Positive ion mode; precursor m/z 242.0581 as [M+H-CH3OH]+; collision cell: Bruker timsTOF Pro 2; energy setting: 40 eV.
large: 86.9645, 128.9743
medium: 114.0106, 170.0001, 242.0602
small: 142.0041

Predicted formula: C12H16ClNO4. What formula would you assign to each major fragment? 170.0001 C7H5ClNO2+; 142.0041 C6H5ClNO+; 128.9743 C5H2ClO2+; 114.0106 C5H5ClN+. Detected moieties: amide, methoxy, pyrrolidine, furan, aryl chloride. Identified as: (2S,4S)-1-(2-chlorofuran-3-carbonyl)-4-methoxy-2-(methoxymethyl)pyrrolidine. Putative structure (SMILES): COCC1CC(OC)CN1C(=O)c1ccoc1Cl.
